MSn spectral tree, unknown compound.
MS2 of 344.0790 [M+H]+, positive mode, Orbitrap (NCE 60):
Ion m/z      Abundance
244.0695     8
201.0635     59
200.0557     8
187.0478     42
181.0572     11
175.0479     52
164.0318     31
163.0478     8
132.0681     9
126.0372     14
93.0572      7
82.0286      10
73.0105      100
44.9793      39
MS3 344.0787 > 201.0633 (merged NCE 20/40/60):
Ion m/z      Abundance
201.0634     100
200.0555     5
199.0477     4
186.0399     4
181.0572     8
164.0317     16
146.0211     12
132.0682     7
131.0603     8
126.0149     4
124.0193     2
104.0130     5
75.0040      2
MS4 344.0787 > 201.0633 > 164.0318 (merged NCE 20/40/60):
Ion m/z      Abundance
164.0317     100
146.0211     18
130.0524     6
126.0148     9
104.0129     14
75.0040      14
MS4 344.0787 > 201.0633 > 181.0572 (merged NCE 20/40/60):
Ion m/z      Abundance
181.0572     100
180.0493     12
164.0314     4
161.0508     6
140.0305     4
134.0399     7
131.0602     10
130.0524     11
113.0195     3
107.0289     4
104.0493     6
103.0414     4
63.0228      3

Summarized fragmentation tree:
C13H13F3N5OS+ -(C4H5N3OS)-> C9H8F3N2+ -(FH4N)-> C9H4F2N+
C13H13F3N5OS+ -(C4H5N3OS)-> C9H8F3N2+ -(FH)-> C9H7F2N2+
{"formula": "C13H12F3N5OS", "smiles": "Cc1nnsc1C(=O)NC1CN(c2cc(C(F)(F)F)ccn2)C1"}
